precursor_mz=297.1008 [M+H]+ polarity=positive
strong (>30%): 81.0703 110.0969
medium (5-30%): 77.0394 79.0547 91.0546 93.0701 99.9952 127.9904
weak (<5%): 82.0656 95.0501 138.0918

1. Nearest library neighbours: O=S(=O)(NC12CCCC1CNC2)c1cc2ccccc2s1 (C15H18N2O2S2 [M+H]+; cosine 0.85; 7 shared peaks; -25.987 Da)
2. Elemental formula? C14H17ClN2O3
3. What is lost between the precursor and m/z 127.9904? C9H15NO2
4. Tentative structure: COC(=O)C12CCCC1CN(C(=O)c1cc(Cl)c[nH]1)C2
5. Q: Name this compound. methyl 2-(4-chloro-1H-pyrrole-2-carbonyl)-octahydrocyclopenta[c]pyrrole-3a-carboxylate
6. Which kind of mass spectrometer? Bruker timsTOF Pro 2
7. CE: 60 eV
8. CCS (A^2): 164.0
